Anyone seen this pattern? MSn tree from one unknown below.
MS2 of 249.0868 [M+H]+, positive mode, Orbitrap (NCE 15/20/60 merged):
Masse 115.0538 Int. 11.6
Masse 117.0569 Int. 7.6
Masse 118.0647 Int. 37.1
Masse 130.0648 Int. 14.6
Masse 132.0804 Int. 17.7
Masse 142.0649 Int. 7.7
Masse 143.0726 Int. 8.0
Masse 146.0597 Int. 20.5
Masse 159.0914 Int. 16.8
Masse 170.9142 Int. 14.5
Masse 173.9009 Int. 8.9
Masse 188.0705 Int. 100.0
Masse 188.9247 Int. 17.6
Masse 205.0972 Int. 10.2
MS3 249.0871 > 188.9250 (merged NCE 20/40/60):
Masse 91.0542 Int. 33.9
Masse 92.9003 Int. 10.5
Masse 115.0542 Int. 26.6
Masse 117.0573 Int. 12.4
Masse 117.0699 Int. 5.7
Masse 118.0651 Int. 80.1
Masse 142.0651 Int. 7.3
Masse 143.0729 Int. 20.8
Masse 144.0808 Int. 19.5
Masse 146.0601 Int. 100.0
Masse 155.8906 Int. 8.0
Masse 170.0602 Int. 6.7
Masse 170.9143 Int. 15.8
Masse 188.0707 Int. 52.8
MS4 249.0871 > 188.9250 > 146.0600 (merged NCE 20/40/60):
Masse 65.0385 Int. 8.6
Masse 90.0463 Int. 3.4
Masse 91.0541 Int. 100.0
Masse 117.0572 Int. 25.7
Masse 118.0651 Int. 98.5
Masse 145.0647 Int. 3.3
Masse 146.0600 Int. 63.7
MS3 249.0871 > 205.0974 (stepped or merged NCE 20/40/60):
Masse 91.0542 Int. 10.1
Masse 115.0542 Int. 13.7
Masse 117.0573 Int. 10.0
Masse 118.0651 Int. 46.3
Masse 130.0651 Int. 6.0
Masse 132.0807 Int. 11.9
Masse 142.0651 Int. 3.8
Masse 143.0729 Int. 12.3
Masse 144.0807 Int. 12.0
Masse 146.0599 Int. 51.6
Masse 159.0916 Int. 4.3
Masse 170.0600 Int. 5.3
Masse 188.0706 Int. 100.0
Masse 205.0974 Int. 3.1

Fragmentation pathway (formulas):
C12H13N2O4+ -(CO2)-> C11H13N2O2+
{"formula": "C12H12N2O4", "class": "Organoheterocyclic compounds > Azolidines > Imidazolidines", "smiles": "O=C(O)CCC1(c2ccccc2)NC(=O)NC1=O"}
